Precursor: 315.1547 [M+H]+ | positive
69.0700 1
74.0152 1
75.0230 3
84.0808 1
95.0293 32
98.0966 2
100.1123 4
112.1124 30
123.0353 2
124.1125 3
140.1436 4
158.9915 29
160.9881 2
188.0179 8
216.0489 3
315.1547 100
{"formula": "C15H23FN2O2S", "fragments": "158.9915 C6H4FO2S+; 112.1124 C7H14N+; 95.0293 C6H4F+", "smiles": "CC1CCCN(CCCNS(=O)(=O)c2ccc(F)cc2)C1", "name": "4-fluoro-N-[3-(3-methylpiperidin-1-yl)propyl]benzene-1-sulfonamide", "instrument": "Bruker timsTOF Pro 2", "collision_energy": "20/40/60 eV combined", "ccs": "169.4"}
